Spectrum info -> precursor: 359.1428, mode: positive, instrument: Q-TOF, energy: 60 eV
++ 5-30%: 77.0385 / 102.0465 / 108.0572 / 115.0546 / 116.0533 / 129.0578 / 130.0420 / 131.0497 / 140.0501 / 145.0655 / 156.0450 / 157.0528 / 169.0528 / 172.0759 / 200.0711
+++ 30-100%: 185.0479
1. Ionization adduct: [M+H]+
2. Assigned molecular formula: C19H22N2O3S
3. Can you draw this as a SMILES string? COc1cccc(Oc2ccc(C(=O)N3CCC(SC)CC3)nc2)c1
